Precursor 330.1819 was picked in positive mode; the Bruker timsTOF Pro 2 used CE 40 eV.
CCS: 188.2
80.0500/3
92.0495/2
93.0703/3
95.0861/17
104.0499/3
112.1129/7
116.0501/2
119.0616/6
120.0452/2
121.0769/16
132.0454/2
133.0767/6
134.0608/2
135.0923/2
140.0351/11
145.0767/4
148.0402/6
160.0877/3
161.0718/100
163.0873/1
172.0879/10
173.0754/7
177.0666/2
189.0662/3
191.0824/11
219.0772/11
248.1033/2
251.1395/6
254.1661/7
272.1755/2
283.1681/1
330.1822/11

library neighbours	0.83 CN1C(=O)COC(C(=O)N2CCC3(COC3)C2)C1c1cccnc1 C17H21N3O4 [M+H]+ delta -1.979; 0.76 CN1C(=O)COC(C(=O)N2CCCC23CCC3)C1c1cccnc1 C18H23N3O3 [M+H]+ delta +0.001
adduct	[M+H]+
neutral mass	329.1739
candidate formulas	C18H23N3O3 (+2.1 ppm), C16H20FN7 (-5.5 ppm), C14H29ClFNO4 (-7.0 ppm), C18H26ClF2N (+7.4 ppm), C12H28ClN3O5 (+8.7 ppm); 35 CHNOPSFCl formulas within 10 ppm
formula	C18H23N3O3
smiles	O1CC(=O)N(C)C(c2cccnc2)C1C(=O)N1CC2(CCCC2)C1
name	rac-(5R,6S)-6-{2-azaspiro[3.4]octane-2-carbonyl}-4-methyl-5-(pyridin-3-yl)morpholin-3-one
